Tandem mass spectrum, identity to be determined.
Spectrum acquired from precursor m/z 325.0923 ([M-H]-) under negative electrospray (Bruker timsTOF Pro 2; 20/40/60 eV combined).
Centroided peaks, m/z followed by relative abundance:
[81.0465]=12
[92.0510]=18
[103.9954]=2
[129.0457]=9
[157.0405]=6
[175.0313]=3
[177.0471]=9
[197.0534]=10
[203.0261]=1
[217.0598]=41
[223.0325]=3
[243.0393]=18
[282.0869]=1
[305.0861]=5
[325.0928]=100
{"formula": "C14H13F3N4O2", "smiles": "Cc1[nH]ncc1C(=O)Nc1ccc(C(=O)NCC(F)(F)F)cc1"}
